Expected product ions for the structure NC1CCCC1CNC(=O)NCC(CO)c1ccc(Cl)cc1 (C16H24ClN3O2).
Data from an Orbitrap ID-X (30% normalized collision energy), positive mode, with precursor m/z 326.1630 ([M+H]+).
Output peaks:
|n|Mass|height [%]|assignment|
|:-:|:-:|:-:|:-:|
|1|309.137|17|C16H22ClN2O2+|
|2|186.068|97|C9H13ClNO+|
|3|168.058|13|C9H11ClN+|
|4|151.031|26|C9H8Cl+|
|5|141.102|100|C7H13N2O+|
|6|125.015|39|C7H6Cl+|
|7|115.123|17|C6H15N2+|
|8|98.096|20|C6H12N+|
|9|81.070|8|C6H9+|
|10|56.049|4|C3H6N+|
